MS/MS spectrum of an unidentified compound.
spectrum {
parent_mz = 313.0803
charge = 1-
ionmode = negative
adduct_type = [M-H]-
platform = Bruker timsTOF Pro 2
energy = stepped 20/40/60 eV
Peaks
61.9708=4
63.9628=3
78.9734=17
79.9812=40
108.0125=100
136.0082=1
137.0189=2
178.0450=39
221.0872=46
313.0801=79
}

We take [M-H]-, so the intact neutral weighs 313.0803 + 1.0073 = 314.0876 Da.
For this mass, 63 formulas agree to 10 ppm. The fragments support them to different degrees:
C12H18N4O2S2 +1.5 ppm, 100%
C9H19FN4O3S2 -2.2 ppm, 100%
C11H23ClN2O2S2 -4.4 ppm, 100%
Equal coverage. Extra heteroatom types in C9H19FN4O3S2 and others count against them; C12H18N4O2S2 stands (+1.5 ppm, RDBE 6).
What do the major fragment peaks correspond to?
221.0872 C10H13N4S-, loss of C2H4O2S
178.0450 C8H8N3S-, loss of C4H9NO2S
108.0125 C2H6NO2S-, loss of C10H11N3S
79.9812 H2NO2S-, loss of C12H15N3S
78.9734 HNO2S-, loss of C12H16N3S
Matched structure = N-[2-({2,5-dimethylthieno[2,3-d]pyrimidin-4-yl}amino)ethyl]ethane-1-sulfonamide, C12H18N4O2S2, CCS(=O)(=O)NCCNc1nc(C)nc2scc(C)c12
